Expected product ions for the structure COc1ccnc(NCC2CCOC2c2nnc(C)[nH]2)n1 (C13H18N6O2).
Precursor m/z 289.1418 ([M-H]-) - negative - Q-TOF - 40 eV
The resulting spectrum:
large [> 30 %]:
124.0513	122.0724	92.0242
medium [5–30 %]:
220.1226	134.0730	110.0362	65.0149
